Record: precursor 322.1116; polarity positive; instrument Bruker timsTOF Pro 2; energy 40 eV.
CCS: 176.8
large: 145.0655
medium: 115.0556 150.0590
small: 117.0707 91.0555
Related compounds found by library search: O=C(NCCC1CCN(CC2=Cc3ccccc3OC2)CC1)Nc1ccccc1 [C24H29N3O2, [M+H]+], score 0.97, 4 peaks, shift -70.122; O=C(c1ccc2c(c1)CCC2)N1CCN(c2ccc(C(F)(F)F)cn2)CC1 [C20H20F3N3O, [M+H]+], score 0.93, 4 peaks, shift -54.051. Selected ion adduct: [M+H]+. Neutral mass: 321.1035. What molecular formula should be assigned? C16H19NO4S. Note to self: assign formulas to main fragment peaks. 150.0590 C5H12NO2S+, 145.0655 C10H9O+, 117.0707 C9H9+, 115.0556 C9H7+, 91.0555 C7H7+. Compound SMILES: CCS(=O)(=O)C1CN(C(=O)Cc2coc3cc(C)ccc23)C1.
